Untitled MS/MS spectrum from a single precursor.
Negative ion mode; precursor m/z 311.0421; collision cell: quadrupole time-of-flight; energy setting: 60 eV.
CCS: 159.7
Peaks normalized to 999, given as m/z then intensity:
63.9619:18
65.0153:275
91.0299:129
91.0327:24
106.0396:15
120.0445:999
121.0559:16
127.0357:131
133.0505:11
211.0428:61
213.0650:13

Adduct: [M-H]-
Formula: C12H10F2N4O2S
Smiles: N(c1[nH]nc(C)c1C#N)S(=O)(=O)Cc1ccc(F)cc1F
